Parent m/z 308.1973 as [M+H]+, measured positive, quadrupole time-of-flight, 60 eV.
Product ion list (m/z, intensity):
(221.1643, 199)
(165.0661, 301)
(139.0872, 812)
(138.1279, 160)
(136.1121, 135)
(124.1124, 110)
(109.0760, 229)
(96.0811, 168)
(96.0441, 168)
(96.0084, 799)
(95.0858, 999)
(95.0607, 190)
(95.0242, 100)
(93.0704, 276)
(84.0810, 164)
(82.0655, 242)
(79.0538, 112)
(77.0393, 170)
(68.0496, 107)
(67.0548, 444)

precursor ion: C16H26N3O3+
fragments: 165.0661 C8H9N2O2+, 139.0872 C7H11N2O+, 96.0084 C4H2NO2+, 95.0858 C7H11+, 67.0548 C5H7+
formula: C16H25N3O3
rdbe: 6
smiles: C1CCCCC1(O)CN1CCC(NC(=O)c2ccon2)CC1
